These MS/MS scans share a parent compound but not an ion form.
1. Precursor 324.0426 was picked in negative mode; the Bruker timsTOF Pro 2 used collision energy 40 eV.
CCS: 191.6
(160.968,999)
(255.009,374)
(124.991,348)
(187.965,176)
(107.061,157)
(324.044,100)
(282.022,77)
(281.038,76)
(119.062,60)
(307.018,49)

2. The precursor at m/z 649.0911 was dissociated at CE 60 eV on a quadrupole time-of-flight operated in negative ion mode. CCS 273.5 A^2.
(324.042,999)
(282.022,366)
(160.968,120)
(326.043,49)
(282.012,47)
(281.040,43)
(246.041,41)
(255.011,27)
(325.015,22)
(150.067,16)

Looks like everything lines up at 325.0499 from 324.0426 as [M-H]-; 325.0492 from 649.0911 as [2M-H]- neutral.
Formula: C13H13Cl2N5O
Fragments: from the [2M-H]- precursor, 324.042 C13H12Cl2N5O-, 160.968 C5H3Cl2N2-
Smiles: Nc1nc(O)cc(C2CCN(c3ncc(Cl)cc3Cl)C2)n1
